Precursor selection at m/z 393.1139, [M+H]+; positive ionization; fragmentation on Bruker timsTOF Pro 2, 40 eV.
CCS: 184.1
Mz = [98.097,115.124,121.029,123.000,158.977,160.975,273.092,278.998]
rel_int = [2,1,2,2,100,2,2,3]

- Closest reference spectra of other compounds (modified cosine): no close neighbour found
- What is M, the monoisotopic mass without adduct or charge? 392.1058
- Formula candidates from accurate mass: C20H22Cl2N2O2 (+2.0 ppm), C13H23F2O9P (+4.7 ppm), C15H22ClFN4O3S (-4.8 ppm), C12H23Cl2FN4O5 (+9.4 ppm); 176 CHNOPSFCl formulas within 10 ppm
- Best-fit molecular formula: C20H22Cl2N2O2
- Key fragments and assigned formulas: 158.977 C7H5Cl2+
- Identify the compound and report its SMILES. CC1(CN)CCN(C(=O)c2ccccc2OCc2ccc(Cl)cc2Cl)C1
- Title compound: 1-(1-{2-[(2,4-dichlorophenyl)methoxy]benzoyl}-3-methylpyrrolidin-3-yl)methanamine
